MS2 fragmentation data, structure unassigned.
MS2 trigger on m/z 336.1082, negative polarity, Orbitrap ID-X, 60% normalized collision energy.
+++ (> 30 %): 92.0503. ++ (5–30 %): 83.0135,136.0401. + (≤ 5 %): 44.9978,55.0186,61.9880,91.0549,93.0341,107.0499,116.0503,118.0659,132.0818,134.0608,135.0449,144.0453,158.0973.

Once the [M+HCOO]- adduct is accounted for, M = 336.1082 - 44.9982 = 291.1100 Da.
Mass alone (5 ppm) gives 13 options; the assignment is C15H17NO5, error -2.3 ppm, RDBE 8.
The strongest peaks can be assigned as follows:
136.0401 C7H6NO2-, loss of C9H12O5
118.0659 C8H8N-, loss of C8H10O7
116.0503 C8H6N-, loss of C8H12O7
92.0503 C6H6N-, loss of C10H12O7
91.0549 C7H7-, loss of C9H11NO7
83.0135 C4H3O2-, loss of C12H15NO5
55.0186 C3H3O-, loss of C13H15NO6
44.9978 CHO2-, loss of C15H17NO5
Hit: 4-[[(2R,3R)-2-[(E,1R)-1-hydroxybut-2-enyl]-5-oxooxolan-3-yl]amino]benzoic acid, C15H17NO5, CC=CC(O)C1OC(=O)CC1Nc1ccc(C(=O)O)cc1
